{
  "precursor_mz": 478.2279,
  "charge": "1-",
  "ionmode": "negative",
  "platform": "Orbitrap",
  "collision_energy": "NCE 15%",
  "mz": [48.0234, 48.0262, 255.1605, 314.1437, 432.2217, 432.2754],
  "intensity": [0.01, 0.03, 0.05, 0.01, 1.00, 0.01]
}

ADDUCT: [M+HCOO]-
FORMULA: C25H31N5S
FRAGMENTS: 432.2217 C25H30N5S-, 255.1605 C15H19N4-
NEUTRAL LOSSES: CH2O2 (formic acid from the adduct) to 432.2217
RDBE: 13
SMILES: C1CN(c2cc(C)c3cc(NC(=S)NCCc4cccc(C)c4)ccc3n2)CCN1C
NAME: 3-[4-METHYL-2-(4-METHYLPIPERAZIN-1-YL)QUINOLIN-6-YL]-1-[2-(3-METHYLPHENYL)ETHYL]THIOUREA
